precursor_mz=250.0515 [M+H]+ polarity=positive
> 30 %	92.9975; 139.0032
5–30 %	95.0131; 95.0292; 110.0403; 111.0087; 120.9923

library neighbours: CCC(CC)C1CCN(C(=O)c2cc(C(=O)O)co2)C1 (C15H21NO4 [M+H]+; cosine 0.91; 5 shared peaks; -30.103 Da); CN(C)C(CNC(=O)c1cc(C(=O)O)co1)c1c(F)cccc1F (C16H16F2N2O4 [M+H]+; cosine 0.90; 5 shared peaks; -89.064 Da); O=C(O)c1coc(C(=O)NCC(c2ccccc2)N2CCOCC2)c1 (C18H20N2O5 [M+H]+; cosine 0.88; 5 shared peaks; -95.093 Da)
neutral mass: 249.0437
candidate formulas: C12H8FNO4 (+2.0 ppm), C8H7N7OS (+3.8 ppm), C6H9FN5O3P (+6.1 ppm), C15H7NO3 (+6.5 ppm); 23 CHNOPSFCl formulas within 10 ppm
formula: C12H8FNO4
smiles: c1c(C(=O)O)coc1C(=O)Nc1cccc(F)c1
instrument: Bruker timsTOF Pro 2
collision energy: 40 eV
ccs: 153.0
